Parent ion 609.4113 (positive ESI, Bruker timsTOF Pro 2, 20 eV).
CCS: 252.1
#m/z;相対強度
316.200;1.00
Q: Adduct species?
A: [2M+Na]+
Q: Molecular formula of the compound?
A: C16H27N3O2
Q: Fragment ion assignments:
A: 316.200 C16H27N3NaO2+
